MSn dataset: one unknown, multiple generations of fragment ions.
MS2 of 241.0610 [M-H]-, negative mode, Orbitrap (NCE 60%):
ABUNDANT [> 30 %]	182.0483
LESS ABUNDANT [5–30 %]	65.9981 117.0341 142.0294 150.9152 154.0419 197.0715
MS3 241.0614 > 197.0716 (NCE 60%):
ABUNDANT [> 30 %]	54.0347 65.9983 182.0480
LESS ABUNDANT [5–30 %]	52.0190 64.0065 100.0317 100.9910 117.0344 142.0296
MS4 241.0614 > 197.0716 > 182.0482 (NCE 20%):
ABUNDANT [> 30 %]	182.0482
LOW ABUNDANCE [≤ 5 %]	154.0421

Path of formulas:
C13H9N2O3- -(CO2)-> C12H9N2O- -(CH3)-> C11H6N2O-
formula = C13H10N2O3
smiles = Cn1cc(C(=O)O)c(-c2coc3ccccc23)n1
